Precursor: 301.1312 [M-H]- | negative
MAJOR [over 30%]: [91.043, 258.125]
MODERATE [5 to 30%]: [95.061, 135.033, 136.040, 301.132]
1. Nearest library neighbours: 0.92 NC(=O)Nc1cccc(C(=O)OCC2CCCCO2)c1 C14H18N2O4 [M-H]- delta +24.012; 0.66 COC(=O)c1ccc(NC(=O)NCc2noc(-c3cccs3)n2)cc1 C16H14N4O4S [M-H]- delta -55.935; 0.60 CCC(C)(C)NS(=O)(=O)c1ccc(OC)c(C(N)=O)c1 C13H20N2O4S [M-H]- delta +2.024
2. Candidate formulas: C8H24ClN6O2P (-0.7 ppm), C12H19FN4O4 (-1.8 ppm), C15H18N4O3 (+1.9 ppm), C10H18F4N4O2 (+6.2 ppm), C8H23FN6OS2 (+8.6 ppm); 32 CHNOPSFCl formulas within 10 ppm
3. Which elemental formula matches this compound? C15H18N4O3
4. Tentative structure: Cc1cc(C)n(CCOC(=O)c2ccc(NC(N)=O)cc2)n1
5. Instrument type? Bruker timsTOF Pro 2
6. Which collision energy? 20/40/60 eV combined
7. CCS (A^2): 179.7
